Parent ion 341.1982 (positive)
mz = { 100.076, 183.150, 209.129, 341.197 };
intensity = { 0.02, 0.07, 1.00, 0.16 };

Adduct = [M+H]+
Candidate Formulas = C16H25FN4O3 (-0.4 ppm), C19H24N4O2 (+2.9 ppm), C17H34Cl2O2 (-7.8 ppm); 36 CHNOPSFCl formulas within 10 ppm
Formula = C19H24N4O2
Precursor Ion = C19H25N4O2+
Smiles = N#Cc1cccc(CNC(=O)N2CCC(N3CCCCC3=O)CC2)c1
Instrument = Bruker timsTOF Pro 2
Collision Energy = 20 eV
Ccs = 178.2
